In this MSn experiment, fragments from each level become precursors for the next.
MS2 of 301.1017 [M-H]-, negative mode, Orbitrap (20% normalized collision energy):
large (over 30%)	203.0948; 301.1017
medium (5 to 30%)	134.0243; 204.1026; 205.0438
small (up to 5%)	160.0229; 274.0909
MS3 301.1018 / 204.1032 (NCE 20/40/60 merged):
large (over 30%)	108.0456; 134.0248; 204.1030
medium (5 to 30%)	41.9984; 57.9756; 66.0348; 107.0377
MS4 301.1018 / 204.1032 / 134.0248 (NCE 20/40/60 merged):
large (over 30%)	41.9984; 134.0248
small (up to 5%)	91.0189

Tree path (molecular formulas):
C16H17N2O2S-, minus C4H3NS gives C12H14NO2-, minus C5H10 gives C7H4NO2-
Question: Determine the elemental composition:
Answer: C16H18N2O2S
Question: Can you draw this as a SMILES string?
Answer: c1nc(COc2cccc(NC(=O)C3CCCC3)c2)cs1
